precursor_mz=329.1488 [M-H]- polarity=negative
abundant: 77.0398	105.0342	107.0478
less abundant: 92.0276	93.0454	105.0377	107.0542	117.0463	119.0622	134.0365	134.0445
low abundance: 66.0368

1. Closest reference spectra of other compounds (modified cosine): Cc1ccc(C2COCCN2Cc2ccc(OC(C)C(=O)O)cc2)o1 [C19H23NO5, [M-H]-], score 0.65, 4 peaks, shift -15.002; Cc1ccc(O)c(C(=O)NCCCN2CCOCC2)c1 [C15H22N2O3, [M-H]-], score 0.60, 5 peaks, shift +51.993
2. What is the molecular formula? C16H21F3N2O2
3. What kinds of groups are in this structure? amide; phenol; tertiary amine; benzene ring; piperazine; trifluoromethyl
4. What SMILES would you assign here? CC1(C)CN(CC(F)(F)F)CCN1C(=O)Cc1ccc(O)cc1
5. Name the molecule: 1-[2,2-dimethyl-4-(2,2,2-trifluoroethyl)piperazin-1-yl]-2-(4-hydroxyphenyl)ethan-1-one
6. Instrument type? Bruker timsTOF Pro 2
7. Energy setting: 60 eV
8. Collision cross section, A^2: 178.2
